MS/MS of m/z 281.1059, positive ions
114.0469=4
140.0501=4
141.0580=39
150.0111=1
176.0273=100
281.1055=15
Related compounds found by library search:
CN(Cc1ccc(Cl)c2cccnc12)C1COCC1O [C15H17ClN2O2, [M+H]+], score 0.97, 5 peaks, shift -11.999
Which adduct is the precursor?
[M+H]+
What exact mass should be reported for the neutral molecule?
280.0979
Anyone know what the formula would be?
C14H17ClN2O2
Best-matching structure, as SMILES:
COCC(CO)NCc1ccc(Cl)c2cccnc12
MS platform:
Bruker timsTOF Pro 2
Which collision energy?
stepped 20/40/60 eV
Collision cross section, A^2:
160.1
